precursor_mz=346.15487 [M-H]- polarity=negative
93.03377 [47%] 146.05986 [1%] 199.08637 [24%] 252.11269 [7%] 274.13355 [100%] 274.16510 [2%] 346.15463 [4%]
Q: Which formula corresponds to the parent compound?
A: C21H21N3O2
Q: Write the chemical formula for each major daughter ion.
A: 274.13355 C18H16N3-, 252.11269 C15H14N3O-, 93.03377 C6H5O-
Q: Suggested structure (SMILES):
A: CC(Oc1ccccc1)C(=O)Nc1cccc(-c2cnc3n2CCC3)c1
Q: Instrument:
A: Orbitrap ID-X
Q: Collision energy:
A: 30% (normalized)
